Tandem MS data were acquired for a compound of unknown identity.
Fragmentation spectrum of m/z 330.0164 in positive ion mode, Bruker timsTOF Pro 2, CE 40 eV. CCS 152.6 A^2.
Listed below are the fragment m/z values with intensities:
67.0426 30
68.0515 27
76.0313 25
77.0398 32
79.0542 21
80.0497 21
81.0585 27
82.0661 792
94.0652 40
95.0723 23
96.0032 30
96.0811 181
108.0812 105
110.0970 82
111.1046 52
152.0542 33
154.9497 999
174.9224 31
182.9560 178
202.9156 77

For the [M+H-H2O]+ case the neutral comes to 330.0164 + 17.0033 = 347.0197 Da.
Elemental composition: C13H18BrNO3S, +1.8 ppm, RDBE 5.
Top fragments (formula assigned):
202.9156 C6H4BrOS+, loss of C7H13NO
154.9497 C6H4Br+, loss of C7H13NO2S
152.0542 C8H10NS+, loss of C5H7BrO2
111.1046 C7H13N+, loss of C6H4BrO2S
110.0970 C7H12N+, loss of C6H5BrO2S
108.0812 C7H10N+, loss of C6H7BrO2S
96.0811 C6H10N+, loss of C7H7BrO2S
94.0652 C6H8N+, loss of C7H9BrO2S
82.0661 C5H8N+, loss of C8H9BrO2S
Substructure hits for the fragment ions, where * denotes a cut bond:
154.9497 *c1ccccc1Br
111.1046 *N(CC(*)(C)C)C1CC1
110.0970 *N(CC(*)(C)C)C1CC1
108.0812 *N(CC(*)(C)C)C1CC1
ID: CC(C)(O)CN(C1CC1)S(=O)(=O)c1ccccc1Br  FORMULA: C13H18BrNO3S
